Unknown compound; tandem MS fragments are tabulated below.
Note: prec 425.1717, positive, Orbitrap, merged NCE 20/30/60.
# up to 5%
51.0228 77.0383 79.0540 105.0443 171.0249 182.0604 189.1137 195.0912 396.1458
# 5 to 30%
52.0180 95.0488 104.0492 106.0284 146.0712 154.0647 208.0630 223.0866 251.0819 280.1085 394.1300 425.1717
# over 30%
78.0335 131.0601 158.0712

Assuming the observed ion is [M+H]+, M is 425.1717 - 1.0073 = 424.1644 Da.
Q: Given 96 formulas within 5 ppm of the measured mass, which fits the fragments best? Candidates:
C24H20N6O2 -0.8 ppm, 99%
C15H22FN10O2P -1.1 ppm, 100%
C16H22ClFN10O -1.5 ppm, 100%
Fragment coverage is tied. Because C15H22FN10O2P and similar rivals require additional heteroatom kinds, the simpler C24H20N6O2 is chosen (-0.8 ppm; RDBE 18).
Here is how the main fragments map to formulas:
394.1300 C23H16N5O2+, loss of CH5N
280.1085 C16H14N3O2+, loss of C8H7N3
251.0819 C15H11N2O2+, loss of C9H10N4
223.0866 C14H11N2O+, loss of C10H10N4O
158.0712 C9H8N3+, loss of C15H13N3O2
146.0712 C8H8N3+, loss of C16H13N3O2
77.0383 C6H5+, loss of C18H16N6O2; phenyl
Q: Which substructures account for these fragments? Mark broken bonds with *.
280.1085 *CNC(=O)c1cc(-c2ccc(C)cc2)nc2onc(C)c12
251.0819 *C(=O)c1cc(-c2ccc(C)cc2)nc2onc(C)c12
223.0866 *c1cc(-c2ccc(C)cc2)nc2onc(C)c12
158.0712 *Cc1nncn1-c1ccccc1
Taken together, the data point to Cc1ccc(-c2cc(C(=O)NCc3nncn3-c3ccccc3)c3c(C)noc3n2)cc1 (C24H20N6O2).
